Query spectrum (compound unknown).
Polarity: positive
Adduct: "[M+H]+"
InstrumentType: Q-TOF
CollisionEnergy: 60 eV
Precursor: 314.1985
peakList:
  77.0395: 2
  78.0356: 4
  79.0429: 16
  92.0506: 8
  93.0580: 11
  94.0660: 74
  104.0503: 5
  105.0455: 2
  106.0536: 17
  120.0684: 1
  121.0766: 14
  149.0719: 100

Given [M+H]+, one obtains M = 314.1985 - 1.0073 = 313.1912 Da.
Q: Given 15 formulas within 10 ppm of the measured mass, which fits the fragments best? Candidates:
C14H24FN5O2 -0.6 ppm, 100%
C15H28N3O2P -2.2 ppm, 100%
C17H23N5O +3.1 ppm, 98%
C14H27N5OS -7.7 ppm, 98%
Tie-break: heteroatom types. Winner C17H23N5O (+3.1 ppm, RDBE 9); runner-up C14H24FN5O2 needs more element kinds.
Candidate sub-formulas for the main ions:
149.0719 C8H9N2O+, loss of C9H15N3
121.0766 C7H9N2+, loss of C10H15N3O
106.0536 C6H6N2+, loss of C11H18N3O
94.0660 C6H8N+, loss of C11H16N4O
93.0580 C6H7N+, loss of C11H17N4O
92.0506 C6H6N+, loss of C11H18N4O
79.0429 C5H5N+, loss of C12H19N4O
With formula C17H23N5O, the structure that explains the spectrum is CN(C)c1ccc(C(=O)N2CCCC(c3nccn3C)C2)cn1.
